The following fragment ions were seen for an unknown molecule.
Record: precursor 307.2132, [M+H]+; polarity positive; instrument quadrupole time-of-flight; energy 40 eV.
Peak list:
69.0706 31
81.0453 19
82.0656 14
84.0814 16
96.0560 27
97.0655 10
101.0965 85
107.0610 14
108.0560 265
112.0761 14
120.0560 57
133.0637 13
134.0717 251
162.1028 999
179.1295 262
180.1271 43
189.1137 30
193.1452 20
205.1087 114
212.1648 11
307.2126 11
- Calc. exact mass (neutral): 306.2056
- Calculated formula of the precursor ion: C16H27N4O2+
- Fragment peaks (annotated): 205.1087 C10H13N4O+; 180.1271 C10H16N2O+; 179.1295 C9H15N4+; 162.1028 C9H12N3+; 134.0717 C7H8N3+; 120.0560 C6H6N3+; 108.0560 C5H6N3+; 101.0965 C6H13O+
- Looking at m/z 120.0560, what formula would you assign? C6H6N3+
- Loss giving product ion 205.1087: C6H14O
- Chemical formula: C16H26N4O2
- Rings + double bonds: 6
- Substructure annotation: amide, methoxy, aniline nitrogen, piperidine
- Annotation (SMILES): CCC(C)C(OC)C(=O)NC1CCCN(c2cccnn2)C1
